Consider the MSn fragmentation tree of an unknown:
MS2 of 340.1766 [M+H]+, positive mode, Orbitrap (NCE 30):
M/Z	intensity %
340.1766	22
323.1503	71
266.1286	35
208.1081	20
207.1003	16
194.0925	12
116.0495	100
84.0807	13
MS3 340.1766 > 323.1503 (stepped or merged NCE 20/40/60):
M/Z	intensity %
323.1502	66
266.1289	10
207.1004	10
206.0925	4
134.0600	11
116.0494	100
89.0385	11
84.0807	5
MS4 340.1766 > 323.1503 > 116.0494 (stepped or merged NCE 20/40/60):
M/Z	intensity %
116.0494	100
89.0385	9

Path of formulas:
C18H22N5O2+ -(H3N)-> C18H19N4O2+ -(C10H13N3O2)-> C8H6N+
Chemical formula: C18H21N5O2
Structure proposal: Cn1c(=O)cc(N2CCCC(N)C2)n(Cc2ccccc2C#N)c1=O
So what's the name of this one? Alogliptin
